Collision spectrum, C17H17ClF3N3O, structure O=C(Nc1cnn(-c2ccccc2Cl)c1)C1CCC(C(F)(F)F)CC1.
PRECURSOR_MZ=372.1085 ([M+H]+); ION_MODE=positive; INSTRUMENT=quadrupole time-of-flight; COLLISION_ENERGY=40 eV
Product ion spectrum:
91.055 0.05,
109.046 0.08,
111.061 0.36,
131.067 1.00 "C7H9F2+",
138.011 0.02,
140.027 0.05,
150.011 0.02,
151.074 0.33 "C7H10F3+",
158.072 0.05,
159.080 0.07,
167.038 0.07,
177.022 0.06,
194.049 0.52,
222.044 0.03 "C10H9ClN3O+",
372.109 0.15 "C17H18ClF3N3O+"
CCS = 188.3
